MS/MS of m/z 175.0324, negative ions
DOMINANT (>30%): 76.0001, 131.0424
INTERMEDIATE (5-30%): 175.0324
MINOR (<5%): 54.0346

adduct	[M-H]-
candidate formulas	C6H6F2N2O2 (-0.3 ppm), C11H9Cl (+2.3 ppm), C7H10FO2P (-3.2 ppm), C8H10ClFO (-4.2 ppm)
formula	C6H6F2N2O2
fragments	131.0424 C5H5F2N2-
groups	carboxylic acid; pyrazole
smiles	Cn1nc(C(F)F)cc1C(=O)O
name	3-(DIFLUOROMETHYL)-1-METHYL-1H-PYRAZOLE-5-CARBOXYLIC ACID
instrument	Orbitrap ID-X
collision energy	NCE 15%
